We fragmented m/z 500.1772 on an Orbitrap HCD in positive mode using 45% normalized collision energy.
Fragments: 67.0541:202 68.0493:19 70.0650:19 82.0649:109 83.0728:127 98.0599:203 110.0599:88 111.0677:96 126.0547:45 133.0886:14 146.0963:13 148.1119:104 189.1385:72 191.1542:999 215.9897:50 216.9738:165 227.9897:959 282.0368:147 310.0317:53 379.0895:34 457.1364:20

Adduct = [M+H]+
Formula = C24H29N5O3S2
Smiles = Cc1cccc(N2CCN(C(=O)C3CCN(S(=O)(=O)c4cccc5nsnc45)CC3)CC2)c1C
Name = 4-({4-[4-(2,3-DIMETHYLPHENYL)PIPERAZINE-1-CARBONYL]PIPERIDIN-1-YL}SULFONYL)-2,1,3-BENZOTHIADIAZOLE
